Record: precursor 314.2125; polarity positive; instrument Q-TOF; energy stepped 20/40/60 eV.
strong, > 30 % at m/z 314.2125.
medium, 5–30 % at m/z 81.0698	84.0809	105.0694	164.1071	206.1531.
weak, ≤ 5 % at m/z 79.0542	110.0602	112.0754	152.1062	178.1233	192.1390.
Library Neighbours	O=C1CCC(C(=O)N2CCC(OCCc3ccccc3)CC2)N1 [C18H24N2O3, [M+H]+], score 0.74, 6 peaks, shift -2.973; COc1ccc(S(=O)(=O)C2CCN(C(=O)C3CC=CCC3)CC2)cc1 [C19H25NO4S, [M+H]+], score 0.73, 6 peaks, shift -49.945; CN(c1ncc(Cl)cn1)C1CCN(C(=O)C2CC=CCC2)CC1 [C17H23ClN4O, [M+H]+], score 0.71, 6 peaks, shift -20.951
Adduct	[M+H-NH3]+
Formula	C20H30N2O2
Fragments	164.1071 C10H14NO+, 84.0809 C5H10N+, 81.0698 C6H9+
Smiles	Cc1cccc(C)c1OC1CCN(C(=O)C2CCCC(N)C2)CC1
